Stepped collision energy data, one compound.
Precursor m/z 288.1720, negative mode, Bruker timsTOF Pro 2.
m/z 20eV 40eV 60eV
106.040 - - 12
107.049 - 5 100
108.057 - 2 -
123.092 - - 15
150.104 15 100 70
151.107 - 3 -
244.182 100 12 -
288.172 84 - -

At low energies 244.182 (C15H22N3-) dominates the spectrum; 107.049 (C7H7O-) does so at high energies.
{"adduct": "[M-H]-", "fragments": "244.182 C15H22N3-, 150.104 C8H12N3-, 123.092 C7H11N2-, 107.049 C7H7O-, 106.040 C5H4N3-", "formula": "C16H23N3O2", "smiles": "C1C(C2CC2)C(C(=O)O)CN1c1cc(CCCC)ncn1"}
